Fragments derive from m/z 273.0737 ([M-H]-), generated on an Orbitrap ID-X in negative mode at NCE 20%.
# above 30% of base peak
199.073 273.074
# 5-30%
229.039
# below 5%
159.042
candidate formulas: C11H10N6O3 (-1.7 ppm), C13H13F3O3 (-2.6 ppm), C9H19ClO7 (-3.5 ppm); 21 CHNOPSFCl formulas within 5 ppm
formula: C13H13F3O3
fragments: 199.073 C11H10F3-
smiles: O=C(O)C1(Cc2ccc(C(F)(F)F)cc2)CCOC1
